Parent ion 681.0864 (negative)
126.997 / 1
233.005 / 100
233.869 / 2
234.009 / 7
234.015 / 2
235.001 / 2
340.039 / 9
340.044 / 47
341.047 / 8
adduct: [2M-H]-
neutral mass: 341.0489
formula: C15H16ClNO4S
groups: phenol, aniline nitrogen, sulfonamide, benzene ring, aryl chloride
smiles: c1ccc(O)c(NS(=O)(=O)c2ccc(Cl)c(OCCC)c2)c1
instrument: Bruker timsTOF Pro 2
collision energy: 40 eV
ccs: 228.0
